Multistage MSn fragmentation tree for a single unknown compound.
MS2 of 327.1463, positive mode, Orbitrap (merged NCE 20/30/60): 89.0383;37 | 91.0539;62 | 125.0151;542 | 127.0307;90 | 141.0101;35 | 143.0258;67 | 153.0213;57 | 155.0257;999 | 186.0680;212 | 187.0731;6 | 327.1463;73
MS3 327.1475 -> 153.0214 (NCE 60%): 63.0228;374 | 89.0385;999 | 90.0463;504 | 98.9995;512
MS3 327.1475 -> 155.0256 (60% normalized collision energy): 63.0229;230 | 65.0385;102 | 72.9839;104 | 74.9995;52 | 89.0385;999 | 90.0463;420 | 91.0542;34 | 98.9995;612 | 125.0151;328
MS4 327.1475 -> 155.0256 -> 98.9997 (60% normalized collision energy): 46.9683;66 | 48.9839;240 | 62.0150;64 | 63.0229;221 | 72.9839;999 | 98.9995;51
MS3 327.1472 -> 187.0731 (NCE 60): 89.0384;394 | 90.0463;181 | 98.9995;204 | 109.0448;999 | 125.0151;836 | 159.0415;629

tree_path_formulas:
C16H24ClN2O3+ -(C8H16N2O2)-> C8H8ClO+ -(C3H4O)-> C5H4Cl+
ADDUCT: [M+H]+
FORMULA: C16H23ClN2O3
SMILES: C1CC(NC(=O)N(C)Cc2cc(Cl)ccc2OC)CCCO1
